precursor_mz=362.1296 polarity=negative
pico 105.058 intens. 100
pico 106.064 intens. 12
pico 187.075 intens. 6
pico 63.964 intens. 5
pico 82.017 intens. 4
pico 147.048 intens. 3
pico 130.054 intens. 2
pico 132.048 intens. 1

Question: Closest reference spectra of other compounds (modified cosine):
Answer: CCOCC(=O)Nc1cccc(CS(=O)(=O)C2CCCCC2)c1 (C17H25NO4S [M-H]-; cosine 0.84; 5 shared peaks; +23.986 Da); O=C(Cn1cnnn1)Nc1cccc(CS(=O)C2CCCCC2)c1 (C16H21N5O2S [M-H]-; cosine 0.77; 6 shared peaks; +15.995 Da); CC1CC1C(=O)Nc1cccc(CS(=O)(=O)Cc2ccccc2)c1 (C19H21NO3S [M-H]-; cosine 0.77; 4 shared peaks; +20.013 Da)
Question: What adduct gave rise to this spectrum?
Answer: [M-H]-
Question: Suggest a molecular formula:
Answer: C16H21N5O3S
Question: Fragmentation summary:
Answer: 147.048 C6H11O2S-; 105.058 C7H7N-; 63.964 O2S-
Question: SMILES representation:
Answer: O=C(Cn1cnnn1)Nc1cccc(CS(=O)(=O)C2CCCCC2)c1
Question: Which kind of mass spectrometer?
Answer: Bruker timsTOF Pro 2
Question: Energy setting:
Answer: 60 eV
Question: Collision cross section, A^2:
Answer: 183.5
